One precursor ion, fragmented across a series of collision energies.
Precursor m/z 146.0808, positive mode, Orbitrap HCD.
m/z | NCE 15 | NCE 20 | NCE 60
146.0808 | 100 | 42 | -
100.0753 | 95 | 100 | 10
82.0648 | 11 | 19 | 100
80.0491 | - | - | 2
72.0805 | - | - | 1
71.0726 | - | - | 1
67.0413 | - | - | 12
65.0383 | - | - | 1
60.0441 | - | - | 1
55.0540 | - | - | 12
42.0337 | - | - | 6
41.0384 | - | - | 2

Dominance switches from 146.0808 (C6H12NO3+) to 82.0648 (C5H8N+) across the collision energy range.
{"adduct": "[M+H]+", "formula": "C6H11NO3", "smiles": "CC1(C(=O)O)CC(O)CN1"}
